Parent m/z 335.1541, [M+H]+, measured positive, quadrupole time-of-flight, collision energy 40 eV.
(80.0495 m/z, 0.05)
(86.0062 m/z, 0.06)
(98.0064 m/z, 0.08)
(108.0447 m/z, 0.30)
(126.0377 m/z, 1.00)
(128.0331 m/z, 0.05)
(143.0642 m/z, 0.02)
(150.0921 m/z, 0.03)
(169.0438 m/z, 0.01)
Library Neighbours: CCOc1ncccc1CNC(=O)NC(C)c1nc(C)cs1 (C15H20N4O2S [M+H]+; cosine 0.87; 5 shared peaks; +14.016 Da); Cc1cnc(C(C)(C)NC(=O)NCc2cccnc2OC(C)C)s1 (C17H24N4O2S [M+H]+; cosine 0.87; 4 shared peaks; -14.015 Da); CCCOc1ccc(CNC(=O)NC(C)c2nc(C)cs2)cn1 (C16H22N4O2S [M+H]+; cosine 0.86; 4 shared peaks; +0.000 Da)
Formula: C16H22N4O2S
Fragments: 150.0921 C9H12NO+; 126.0377 C6H8NS+; 108.0447 C6H6NO+; 98.0064 C4H4NS+; 86.0062 C3H4NS+; 80.0495 C5H6N+
Groups: urea; pyridine; thiazole
Smiles: c1ccc(CNC(=O)NC(CC)c2nccs2)c(OCCC)n1
